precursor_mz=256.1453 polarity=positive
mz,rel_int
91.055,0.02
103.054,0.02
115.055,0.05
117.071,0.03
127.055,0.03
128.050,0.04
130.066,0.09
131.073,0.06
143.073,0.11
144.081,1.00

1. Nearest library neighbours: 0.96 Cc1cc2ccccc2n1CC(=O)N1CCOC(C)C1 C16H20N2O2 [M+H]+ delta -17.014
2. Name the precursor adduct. [M+H]+
3. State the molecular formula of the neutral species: C15H17N3O
4. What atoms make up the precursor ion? C15H18N3O+
5. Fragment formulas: 144.081 C10H10N+, 143.073 C10H9N+, 131.073 C9H9N+, 130.066 C9H8N+, 115.055 C9H7+
6. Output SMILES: O=C(Cn1cc(C)c2ccccc21)N(C)CCC#N
7. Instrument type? Bruker timsTOF Pro 2
8. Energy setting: 40 eV
9. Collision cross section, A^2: 156.4
